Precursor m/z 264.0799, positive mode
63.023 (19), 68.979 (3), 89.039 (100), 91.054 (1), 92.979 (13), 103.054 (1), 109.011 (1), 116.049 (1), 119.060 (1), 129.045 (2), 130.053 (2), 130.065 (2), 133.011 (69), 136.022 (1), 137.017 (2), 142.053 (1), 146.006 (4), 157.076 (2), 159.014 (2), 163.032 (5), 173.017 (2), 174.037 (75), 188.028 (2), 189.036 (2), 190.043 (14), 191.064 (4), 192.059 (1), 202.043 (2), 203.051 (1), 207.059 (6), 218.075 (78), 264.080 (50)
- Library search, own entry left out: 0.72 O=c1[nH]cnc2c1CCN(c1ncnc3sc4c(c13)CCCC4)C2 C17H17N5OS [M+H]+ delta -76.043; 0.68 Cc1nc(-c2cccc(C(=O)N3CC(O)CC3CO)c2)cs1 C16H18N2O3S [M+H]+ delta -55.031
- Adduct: [M+H]+
- Neutral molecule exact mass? 263.0728
- Formulas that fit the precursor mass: C12H13N3O2S (-0.9 ppm), C10H15FNO4P (+1.3 ppm), C7H14ClN7S (+2.4 ppm), C7H13F4N3OS (+4.1 ppm); 16 CHNOPSFCl formulas within 5 ppm
- Neutral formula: C12H13N3O2S
- Give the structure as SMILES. O=C(O)CNc1ncnc2sc3c(c12)CCCC3
- Instrument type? Orbitrap ID-X, MSn scans merged into one pseudo-MS2
- Collision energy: NCE 20/40/45/60 merged
